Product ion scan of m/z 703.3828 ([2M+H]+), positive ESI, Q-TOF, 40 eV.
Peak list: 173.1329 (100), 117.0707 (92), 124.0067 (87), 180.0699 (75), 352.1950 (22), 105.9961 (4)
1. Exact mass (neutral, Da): 351.1868
2. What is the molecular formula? C19H29NO3S
3. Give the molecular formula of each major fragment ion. 173.1329 C13H17+; 124.0067 C2H6NO3S+; 117.0707 C9H9+
4. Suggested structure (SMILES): CC(C)C1CCc2ccccc2C1NC(=O)CS(=O)(=O)C(C)(C)C
5. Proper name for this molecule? 2-(2-methylpropane-2-sulfonyl)-N-[2-(propan-2-yl)-1,2,3,4-tetrahydronaphthalen-1-yl]acetamide
